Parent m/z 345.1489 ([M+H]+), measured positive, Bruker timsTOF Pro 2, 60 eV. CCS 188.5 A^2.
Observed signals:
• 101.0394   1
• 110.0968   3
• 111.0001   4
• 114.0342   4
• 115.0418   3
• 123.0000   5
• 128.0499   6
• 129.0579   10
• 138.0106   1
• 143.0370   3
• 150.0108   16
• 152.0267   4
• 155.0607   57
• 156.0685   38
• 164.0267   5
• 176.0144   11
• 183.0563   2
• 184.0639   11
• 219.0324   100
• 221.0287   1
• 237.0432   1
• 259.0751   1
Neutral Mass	344.1404
Formula	C18H21ClN4O
Rdbe	10
Groups	amide; secondary amine; benzene ring; piperidine; pyrrolidine; pyrazole; aryl chloride
Smiles	Cc1cc(C(=O)N2CCCC3CNCC32)nn1-c1cccc(Cl)c1
